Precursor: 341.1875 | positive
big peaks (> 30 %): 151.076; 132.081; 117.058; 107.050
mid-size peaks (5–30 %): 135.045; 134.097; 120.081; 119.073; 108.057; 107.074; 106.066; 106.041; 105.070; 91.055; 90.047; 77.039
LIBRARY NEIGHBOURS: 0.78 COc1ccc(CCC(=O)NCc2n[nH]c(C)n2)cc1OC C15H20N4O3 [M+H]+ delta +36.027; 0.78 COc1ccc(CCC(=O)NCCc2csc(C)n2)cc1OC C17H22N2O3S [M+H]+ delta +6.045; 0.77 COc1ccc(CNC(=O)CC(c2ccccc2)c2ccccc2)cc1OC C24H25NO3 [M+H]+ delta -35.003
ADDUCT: [M+H]+
FORMULA: C20H24N2O3
SMILES: COc1ccc(CC(=O)N2CCN(C)Cc3ccccc32)cc1OC
INSTRUMENT: Bruker timsTOF Pro 2
COLLISION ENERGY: 60 eV
